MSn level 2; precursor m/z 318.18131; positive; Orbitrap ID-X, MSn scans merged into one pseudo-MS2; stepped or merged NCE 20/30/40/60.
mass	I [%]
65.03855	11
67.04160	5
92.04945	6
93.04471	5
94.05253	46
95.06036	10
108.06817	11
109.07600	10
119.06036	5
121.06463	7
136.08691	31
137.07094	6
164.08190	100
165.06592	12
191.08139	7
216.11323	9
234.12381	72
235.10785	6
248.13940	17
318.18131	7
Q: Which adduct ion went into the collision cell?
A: [M+H]+
Q: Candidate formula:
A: C17H23N3O3
Q: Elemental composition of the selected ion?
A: C17H24N3O3+
Q: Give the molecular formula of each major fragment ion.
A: 234.12381 C12H16N3O2+; 164.08190 C8H10N3O+; 94.05253 C5H6N2+
Q: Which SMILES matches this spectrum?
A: CC(C)C(=O)Nc1cc(C(=O)N2CCOCC2C2CC2)ccn1
Q: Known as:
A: N-[4-(3-cyclopropylmorpholine-4-carbonyl)pyridin-2-yl]-2-methylpropanamide
